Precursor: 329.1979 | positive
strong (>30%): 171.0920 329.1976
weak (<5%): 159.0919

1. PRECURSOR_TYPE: [M+H]+
2. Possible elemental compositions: C10H26ClFN8O (+1.2 ppm), C18H24N4O2 (+2.1 ppm), C14H29FO7 (+2.7 ppm), C16H29N2O3P (-2.9 ppm), C15H28ClF3N2 (+4.0 ppm); 29 CHNOPSFCl formulas within 10 ppm
3. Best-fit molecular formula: C18H24N4O2
4. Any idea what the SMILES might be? Cc1ncc(CNCC2(C(N)=O)CCOCC2)n1-c1ccccc1
5. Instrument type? Bruker timsTOF Pro 2
6. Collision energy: 20 eV
7. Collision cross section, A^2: 179.6
